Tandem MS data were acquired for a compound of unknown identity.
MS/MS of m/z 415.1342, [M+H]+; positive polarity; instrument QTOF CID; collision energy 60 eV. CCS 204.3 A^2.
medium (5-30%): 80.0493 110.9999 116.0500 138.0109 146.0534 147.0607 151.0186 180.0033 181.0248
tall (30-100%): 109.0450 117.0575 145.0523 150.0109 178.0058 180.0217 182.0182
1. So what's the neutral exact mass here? 414.1259
2. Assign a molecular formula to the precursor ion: C21H21ClFN4O2+
3. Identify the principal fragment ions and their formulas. 110.9999 C6H4Cl+, 109.0450 C7H6F+, 80.0493 C5H6N+
4. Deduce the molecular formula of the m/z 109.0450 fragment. C7H6F+
5. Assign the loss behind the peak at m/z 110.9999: C15H17FN4O2
6. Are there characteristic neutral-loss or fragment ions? 109.0450 = fluorobenzyl
7. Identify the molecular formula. C21H20ClFN4O2
8. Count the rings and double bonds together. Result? 13
9. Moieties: amide, alcohol, benzene ring, piperidine, aryl fluoride, aryl chloride
10. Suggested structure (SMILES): O=C(c1cn(-c2ccc(Cl)cc2)nn1)N1CCC(O)(Cc2cccc(F)c2)CC1
